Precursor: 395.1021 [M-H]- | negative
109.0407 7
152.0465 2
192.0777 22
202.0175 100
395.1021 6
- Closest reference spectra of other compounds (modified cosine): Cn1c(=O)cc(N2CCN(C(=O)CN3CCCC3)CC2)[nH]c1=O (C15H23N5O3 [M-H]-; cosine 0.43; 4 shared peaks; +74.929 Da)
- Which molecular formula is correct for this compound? C19H17ClN6O2
- Assign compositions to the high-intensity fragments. 202.0175 C10H5ClN3-, 192.0777 C9H10N3O2-, 109.0407 C5H5N2O-
- Substructures: amide; ketone; nitrile; benzene ring; pyrazole; aryl chloride
- 2D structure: CC(=O)c1cc(C(=O)NC(C)Cn2ccc(-c3ccc(C#N)c(Cl)c3)n2)[nH]n1
- Instrument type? Orbitrap ID-X
- CE: NCE 30%
